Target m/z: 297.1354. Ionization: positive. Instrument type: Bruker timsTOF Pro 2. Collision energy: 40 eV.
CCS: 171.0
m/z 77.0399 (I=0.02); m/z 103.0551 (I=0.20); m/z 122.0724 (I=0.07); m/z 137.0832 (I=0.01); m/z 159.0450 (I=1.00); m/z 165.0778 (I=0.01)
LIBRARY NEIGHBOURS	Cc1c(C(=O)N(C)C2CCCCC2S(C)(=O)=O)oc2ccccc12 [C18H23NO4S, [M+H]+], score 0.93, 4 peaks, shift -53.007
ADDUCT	[M+H]+
NEUTRAL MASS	296.1273
FORMULA	C16H16N4O2
SMILES	Cc1cccc2oc(C(=O)N3CCC(c4nnc[nH]4)C3)cc12
